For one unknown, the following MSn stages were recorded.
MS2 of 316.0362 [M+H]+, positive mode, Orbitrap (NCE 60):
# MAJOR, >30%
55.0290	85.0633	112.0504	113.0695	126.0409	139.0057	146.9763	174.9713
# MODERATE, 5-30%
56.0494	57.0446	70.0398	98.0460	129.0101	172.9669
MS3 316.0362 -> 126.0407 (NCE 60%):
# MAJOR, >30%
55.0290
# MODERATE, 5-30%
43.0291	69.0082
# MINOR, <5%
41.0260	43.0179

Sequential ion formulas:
C11H12Cl2N5O2+ -(C8H8Cl2O)-> C3H4N5O+
{"formula": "C11H11Cl2N5O2", "smiles": "CCn1nnc(NC(=O)COc2ccc(Cl)cc2Cl)n1", "name": "2-(2,4-dichlorophenoxy)-N-(2-ethyl-2H-tetrazol-5-yl)acetamide"}
